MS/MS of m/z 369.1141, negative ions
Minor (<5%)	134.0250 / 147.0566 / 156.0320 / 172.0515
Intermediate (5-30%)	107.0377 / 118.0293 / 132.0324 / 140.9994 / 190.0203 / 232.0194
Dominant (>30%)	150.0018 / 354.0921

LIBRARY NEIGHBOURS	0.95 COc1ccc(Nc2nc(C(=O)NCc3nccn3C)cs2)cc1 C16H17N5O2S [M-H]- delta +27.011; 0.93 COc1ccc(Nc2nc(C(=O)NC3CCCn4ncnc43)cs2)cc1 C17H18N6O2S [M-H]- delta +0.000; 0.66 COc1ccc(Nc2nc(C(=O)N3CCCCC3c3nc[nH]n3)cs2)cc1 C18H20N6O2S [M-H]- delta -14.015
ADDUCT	[M-H]-
NEUTRAL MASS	370.1212
CANDIDATE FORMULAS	C17H18N6O2S (+0.5 ppm), C11H20ClF5N4O2 (+5.1 ppm), C10H18F3N8O2P (-7.7 ppm), C18H23ClO6 (+8.3 ppm); 119 CHNOPSFCl formulas within 10 ppm
FORMULA	C17H18N6O2S
PRECURSOR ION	C17H17N6O2S-
FRAGMENTS	354.0921 C16H14N6O2S-, 232.0194 C10H6N3O2S-, 190.0203 C7H4N5S-, 107.0377 C4H3N4-
SMILES	COc1ccc(Nc2nc(C(=O)NCc3nncn3C3CC3)cs2)cc1
INSTRUMENT	Bruker timsTOF Pro 2
COLLISION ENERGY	40 eV
CCS	188.6
